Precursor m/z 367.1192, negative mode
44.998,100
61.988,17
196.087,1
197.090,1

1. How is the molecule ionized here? [M+HCOO]-
2. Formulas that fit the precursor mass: C13H18N6O2S (-0.6 ppm), C20H18O4 (+1.5 ppm), C21H14N4 (-2.6 ppm), C10H19FN6O3S (-4.2 ppm), C12H22F4O3S (-4.9 ppm); 28 CHNOPSFCl formulas within 5 ppm
3. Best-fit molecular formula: C13H18N6O2S
4. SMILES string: Cc1nccn1-c1ccc(N2CCN(S(C)(=O)=O)CC2)nn1
5. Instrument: Orbitrap ID-X
6. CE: NCE 60
